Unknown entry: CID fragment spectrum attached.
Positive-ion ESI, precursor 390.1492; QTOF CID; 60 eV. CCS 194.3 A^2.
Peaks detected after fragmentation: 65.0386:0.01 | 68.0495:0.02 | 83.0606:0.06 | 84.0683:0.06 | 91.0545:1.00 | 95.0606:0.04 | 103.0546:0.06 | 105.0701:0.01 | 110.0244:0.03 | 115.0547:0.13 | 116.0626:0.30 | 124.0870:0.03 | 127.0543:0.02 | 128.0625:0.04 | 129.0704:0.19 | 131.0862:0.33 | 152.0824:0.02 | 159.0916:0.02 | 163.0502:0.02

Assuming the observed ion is [M+H]+, M is 390.1492 - 1.0073 = 389.1419 Da.
110 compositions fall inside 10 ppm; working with C19H23N3O4S (+2.6 ppm; RDBE 10).
Fragments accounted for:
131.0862 C10H11+, loss of C9H13N3O4S
129.0704 C10H9+, loss of C9H15N3O4S
116.0626 C9H8+, loss of C10H16N3O4S
115.0547 C9H7+, loss of C10H17N3O4S
91.0545 C7H7+, loss of C12H17N3O4S; benzyl/tropylium
Correct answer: c1cc(S(=O)(=O)N2CCN(C(=O)c3cc(C)on3)CC2)cc2c1CCCC2 with formula C19H23N3O4S
